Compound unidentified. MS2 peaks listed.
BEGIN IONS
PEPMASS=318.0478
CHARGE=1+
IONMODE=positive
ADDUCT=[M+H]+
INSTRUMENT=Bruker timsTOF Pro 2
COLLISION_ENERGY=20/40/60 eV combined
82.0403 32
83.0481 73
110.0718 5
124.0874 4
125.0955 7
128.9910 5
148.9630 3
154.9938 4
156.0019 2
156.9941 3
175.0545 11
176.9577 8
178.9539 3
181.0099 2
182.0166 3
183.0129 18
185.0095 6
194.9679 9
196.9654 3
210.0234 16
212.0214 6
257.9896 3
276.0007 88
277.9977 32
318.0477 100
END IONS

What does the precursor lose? C3H6 (propene) to 276.0007
Molecular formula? C12H13ClFN3O2S
Annotated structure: CC(C)n1ccc(NS(=O)(=O)c2cccc(Cl)c2F)n1
